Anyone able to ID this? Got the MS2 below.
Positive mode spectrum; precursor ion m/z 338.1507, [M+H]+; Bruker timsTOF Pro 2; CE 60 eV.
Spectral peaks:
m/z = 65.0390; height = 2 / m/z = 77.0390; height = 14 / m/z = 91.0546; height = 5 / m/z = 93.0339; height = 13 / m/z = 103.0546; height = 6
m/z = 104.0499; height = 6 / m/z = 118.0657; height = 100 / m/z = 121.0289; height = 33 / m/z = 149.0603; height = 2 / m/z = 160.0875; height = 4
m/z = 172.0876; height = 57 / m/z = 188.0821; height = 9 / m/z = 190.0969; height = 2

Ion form [M+H]+; neutral M computed as 338.1507 - 1.0073 = 337.1434.
Filtering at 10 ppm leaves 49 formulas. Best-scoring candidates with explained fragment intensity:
C12H19N9OS +0.3 ppm, 100%
C16H20FN3O4 -1.1 ppm, 100%
C19H19N3O3 +2.3 ppm, 100%
C14H20ClN7O +4.9 ppm, 100%
Rather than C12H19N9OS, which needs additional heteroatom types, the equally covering C19H19N3O3 is selected (+2.3 ppm, RDBE 12).
My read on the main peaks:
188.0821 C10H10N3O+, loss of C9H10O2
172.0876 C10H10N3+, loss of C9H10O3
121.0289 C7H5O2+, loss of C12H15N3O
103.0546 C8H7+, loss of C11H13N3O3
93.0339 C6H5O+, loss of C13H15N3O2
91.0546 C7H7+, loss of C12H13N3O3
77.0390 C6H5+, loss of C13H15N3O3; phenyl
Structural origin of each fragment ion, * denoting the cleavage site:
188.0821 *OCc1nnc(-c2ccccc2)n1C
172.0876 *Cc1nnc(-c2ccccc2)n1C
93.0339 *Oc1ccc(*)cc1
77.0390 *c1ccccc1
The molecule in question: (4-methyl-5-phenyl-4H-1,2,4-triazol-3-yl)methyl 4-ethoxybenzoate (C19H19N3O3), SMILES CCOc1ccc(C(=O)OCc2nnc(-c3ccccc3)n2C)cc1.
